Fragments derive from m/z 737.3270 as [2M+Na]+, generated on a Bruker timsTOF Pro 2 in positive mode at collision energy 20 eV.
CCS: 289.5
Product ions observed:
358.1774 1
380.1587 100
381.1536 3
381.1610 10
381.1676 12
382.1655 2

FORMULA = C19H23N3O4
FRAGMENTS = 380.1587 C19H23N3NaO4+
